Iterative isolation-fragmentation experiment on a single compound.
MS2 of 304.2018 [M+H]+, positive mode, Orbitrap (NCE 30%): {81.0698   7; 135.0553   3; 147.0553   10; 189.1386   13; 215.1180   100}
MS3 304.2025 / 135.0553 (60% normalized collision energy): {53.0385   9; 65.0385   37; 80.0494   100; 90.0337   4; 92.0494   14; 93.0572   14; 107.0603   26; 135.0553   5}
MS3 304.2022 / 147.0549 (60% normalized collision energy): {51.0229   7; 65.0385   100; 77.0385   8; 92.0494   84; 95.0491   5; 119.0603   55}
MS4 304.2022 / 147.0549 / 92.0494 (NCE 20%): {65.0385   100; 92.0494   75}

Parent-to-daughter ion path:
C17H26N3O2+, minus C10H19NO gives C7H7N2O+
C17H26N3O2+, minus C9H19NO gives C8H7N2O+, minus C2HNO gives C6H6N+
Provide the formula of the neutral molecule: C17H25N3O2
Resolved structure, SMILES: CC(O)CCNC(=O)Nc1ccccc1N1CC2CCC1C2
